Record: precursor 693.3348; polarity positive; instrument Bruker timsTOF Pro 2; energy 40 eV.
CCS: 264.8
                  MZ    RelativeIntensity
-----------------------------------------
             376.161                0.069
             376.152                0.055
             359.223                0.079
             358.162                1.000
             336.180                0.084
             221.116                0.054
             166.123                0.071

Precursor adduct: [2M+Na]+
Formula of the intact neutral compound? C18H25NO5
What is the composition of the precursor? C36H50N2NaO10+
Key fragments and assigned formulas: 358.162 C18H25NNaO5+, 221.116 C13H17O3+
Ring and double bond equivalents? 7
Functional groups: carboxylic acid; amide; benzene ring; pyrrolidine
Structure, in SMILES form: CCCOc1ccc(C(=O)N2CCC(C(=O)O)C2)cc1OCCC
